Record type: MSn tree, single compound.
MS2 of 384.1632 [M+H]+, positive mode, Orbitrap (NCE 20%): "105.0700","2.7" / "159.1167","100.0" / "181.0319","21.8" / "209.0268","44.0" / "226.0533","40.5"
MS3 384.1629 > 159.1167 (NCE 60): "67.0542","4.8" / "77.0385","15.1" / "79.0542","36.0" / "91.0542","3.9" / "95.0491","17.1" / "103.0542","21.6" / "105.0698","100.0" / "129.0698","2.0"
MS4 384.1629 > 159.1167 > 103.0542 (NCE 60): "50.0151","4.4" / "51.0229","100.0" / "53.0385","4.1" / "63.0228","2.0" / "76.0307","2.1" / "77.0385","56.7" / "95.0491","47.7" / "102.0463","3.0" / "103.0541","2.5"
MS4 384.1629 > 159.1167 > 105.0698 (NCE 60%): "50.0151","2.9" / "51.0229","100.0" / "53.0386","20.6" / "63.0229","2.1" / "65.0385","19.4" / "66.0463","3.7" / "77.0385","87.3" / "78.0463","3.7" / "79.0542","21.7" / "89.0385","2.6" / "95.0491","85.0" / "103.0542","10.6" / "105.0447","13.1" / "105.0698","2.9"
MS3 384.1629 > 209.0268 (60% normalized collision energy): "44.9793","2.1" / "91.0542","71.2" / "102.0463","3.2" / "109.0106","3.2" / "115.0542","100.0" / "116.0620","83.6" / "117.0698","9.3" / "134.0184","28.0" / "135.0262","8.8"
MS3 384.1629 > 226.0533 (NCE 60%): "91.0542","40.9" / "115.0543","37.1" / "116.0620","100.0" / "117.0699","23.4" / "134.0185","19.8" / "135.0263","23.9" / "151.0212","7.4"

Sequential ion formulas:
C22H26NO3S+ -(C10H11NO3S)-> C12H15+ -(C4H8)-> C8H7+
C22H26NO3S+ -(C10H11NO3S)-> C12H15+ -(C4H6)-> C8H9+
C22H26NO3S+ -(C12H17N)-> C10H9O3S+
C22H26NO3S+ -(C12H14)-> C10H12NO3S+
{"formula": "C22H25NO3S", "smiles": "Cc1cccc(C2(NC(=O)C3CCS(=O)(=O)c4ccccc43)CCCC2)c1"}
